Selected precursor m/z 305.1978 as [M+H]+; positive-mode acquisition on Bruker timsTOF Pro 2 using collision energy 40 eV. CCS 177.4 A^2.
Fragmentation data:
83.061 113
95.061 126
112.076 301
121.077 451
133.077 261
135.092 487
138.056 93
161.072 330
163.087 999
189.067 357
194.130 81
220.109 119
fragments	189.067 C10H9N2O2+; 163.087 C9H11N2O+; 161.072 C9H9N2O+; 135.092 C8H11N2+; 133.077 C8H9N2+; 121.077 C7H9N2+; 112.076 C6H10NO+; 95.061 C5H7N2+
formula	C16H24N4O2
rdbe	7
groups	amide; lactam; imidazole
smiles	CCC=CCNC(=O)C1CCC(=O)N(C)C1c1nccn1C
